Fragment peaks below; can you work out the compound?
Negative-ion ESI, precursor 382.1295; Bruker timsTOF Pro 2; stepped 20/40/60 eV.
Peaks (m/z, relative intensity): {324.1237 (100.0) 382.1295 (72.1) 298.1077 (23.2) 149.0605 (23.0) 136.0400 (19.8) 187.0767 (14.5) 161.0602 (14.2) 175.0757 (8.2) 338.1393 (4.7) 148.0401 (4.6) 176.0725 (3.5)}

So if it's [M-H]-, the molecule itself is 382.1295 + 1.0073 = 383.1368 Da.
Taking C21H21NO6 from the 101 candidates at 10 ppm (-0.3 ppm error, RDBE 12).
Interpretation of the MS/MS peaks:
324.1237 C19H18NO4-, loss of C2H2O2
298.1077 C17H16NO4-, loss of C4H4O2
187.0767 C12H11O2-, loss of C9H9NO4
149.0605 C9H9O2-, loss of C12H11NO4
136.0400 C7H6NO2-, loss of C14H14O4
Here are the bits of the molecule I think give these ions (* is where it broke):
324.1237 *Oc1cccc(C(=O)N2CCCC2c2cccc3c2OCCO3)c1
187.0767 *CCCC(*)c1cccc2c1OCCO2
149.0605 *C(*)c1cccc2c1OCCO2
Verdict: O=C(O)COc1cccc(C(=O)N2CCCC2c2cccc3c2OCCO3)c1 (formula C21H21NO6).
